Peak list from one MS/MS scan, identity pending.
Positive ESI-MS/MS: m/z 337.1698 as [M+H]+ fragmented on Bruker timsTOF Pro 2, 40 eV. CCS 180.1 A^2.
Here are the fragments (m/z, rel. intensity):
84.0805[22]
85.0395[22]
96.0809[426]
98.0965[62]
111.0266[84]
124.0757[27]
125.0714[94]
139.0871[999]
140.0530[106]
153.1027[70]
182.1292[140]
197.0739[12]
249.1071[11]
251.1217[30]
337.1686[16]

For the [M+H]+ case the neutral comes to 337.1698 - 1.0073 = 336.1625 Da.
Taking C16H24N4O2S from the 43 candidates at 10 ppm (+1.6 ppm error, RDBE 7).
Fragment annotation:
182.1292 C9H16N3O+, loss of C7H9NOS
140.0530 C7H10NS+, loss of C9H15N3O2
139.0871 C7H11N2O+, loss of C9H14N2OS
125.0714 C6H9N2O+, loss of C10H16N2OS
96.0809 C6H10N+, loss of C10H15N3O2S
For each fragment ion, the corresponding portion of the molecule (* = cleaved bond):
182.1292 *CN1CCC(N2CCNC2=O)CC1
96.0809 *CN1CCC(*)CC1
Best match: O=C(CN1CCC(N2CCNC2=O)CC1)NCCc1ccsc1 [C16H24N4O2S]
